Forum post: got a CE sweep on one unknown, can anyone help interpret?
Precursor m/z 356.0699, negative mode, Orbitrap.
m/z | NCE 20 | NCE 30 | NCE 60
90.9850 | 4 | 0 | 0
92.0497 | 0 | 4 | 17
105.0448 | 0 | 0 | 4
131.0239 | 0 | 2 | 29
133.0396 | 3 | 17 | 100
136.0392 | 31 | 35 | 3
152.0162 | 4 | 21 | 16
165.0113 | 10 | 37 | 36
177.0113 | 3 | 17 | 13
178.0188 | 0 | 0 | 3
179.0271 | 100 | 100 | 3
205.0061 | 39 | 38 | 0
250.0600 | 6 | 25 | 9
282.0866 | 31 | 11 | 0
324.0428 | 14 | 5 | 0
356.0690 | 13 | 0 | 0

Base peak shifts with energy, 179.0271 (C8H7N2OS-) first, then 133.0396 (C7H5N2O-) at the top of the ramp.
1. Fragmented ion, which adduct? [M-H]-
2. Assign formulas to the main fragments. 324.0428 C16H10N3O3S-, 205.0061 C9H5N2O2S-, 179.0271 C8H7N2OS-, 177.0113 C8H5N2OS-, 165.0113 C7H5N2OS-, 152.0162 C7H6NOS-, 136.0392 C7H6NO2-, 133.0396 C7H5N2O-
3. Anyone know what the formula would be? C17H15N3O4S
4. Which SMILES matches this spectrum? c1(C(=O)OC)ccccc1NC(=O)CSc1[nH]c(=O)cc(C)c1C#N
